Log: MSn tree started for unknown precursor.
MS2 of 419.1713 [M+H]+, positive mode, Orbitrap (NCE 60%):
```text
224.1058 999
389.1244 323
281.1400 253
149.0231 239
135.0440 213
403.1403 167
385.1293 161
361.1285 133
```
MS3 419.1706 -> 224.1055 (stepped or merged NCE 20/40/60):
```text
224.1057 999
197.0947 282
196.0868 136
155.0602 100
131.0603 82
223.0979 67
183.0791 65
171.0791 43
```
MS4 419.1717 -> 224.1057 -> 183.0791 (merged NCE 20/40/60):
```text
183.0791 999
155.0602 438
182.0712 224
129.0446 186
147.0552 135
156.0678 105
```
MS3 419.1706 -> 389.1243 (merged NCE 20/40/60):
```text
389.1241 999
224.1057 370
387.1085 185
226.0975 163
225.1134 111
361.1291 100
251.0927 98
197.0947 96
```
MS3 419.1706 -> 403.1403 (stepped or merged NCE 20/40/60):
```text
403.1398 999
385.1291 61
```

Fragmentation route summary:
C23H23N4O4+ -(C10H11O4)-> C13H12N4+ -(C2H3N)-> C11H9N3+
C23H23N4O4+ -(C2H6)-> C21H17N4O4+
C23H23N4O4+ -(CH4)-> C22H19N4O4+
1. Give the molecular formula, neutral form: C23H22N4O4
2. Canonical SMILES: Cc1ccn2cc(-c3ccc(NC(=O)c4cc(OC)c(OC)c(OC)c4)cc3)nc2n1
